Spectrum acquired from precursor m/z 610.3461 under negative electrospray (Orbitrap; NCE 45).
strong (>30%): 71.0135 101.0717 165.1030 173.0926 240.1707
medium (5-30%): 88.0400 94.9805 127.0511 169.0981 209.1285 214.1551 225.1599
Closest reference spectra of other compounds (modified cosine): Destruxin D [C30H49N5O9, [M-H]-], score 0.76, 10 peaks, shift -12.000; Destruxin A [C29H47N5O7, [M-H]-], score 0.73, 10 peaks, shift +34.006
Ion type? [M-H]-
Candidate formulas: C25H45F4N9O4 (+0.5 ppm), C29H49N5O9 (+0.6 ppm), C36H54NO3PS (-4.6 ppm); 143 CHNOPSFCl formulas within 5 ppm
Predicted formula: C29H49N5O9
What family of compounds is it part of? Peptidomimetics / Depsipeptides
Output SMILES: C1CNC(=O)C(C)N(C)C(=O)C(C(C)C)N(C)C(=O)C(C(C)CC)NC(=O)C2CCCN2C(=O)C(CC(O)CO)OC1=O
Can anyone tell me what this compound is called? Destruxin Ed1
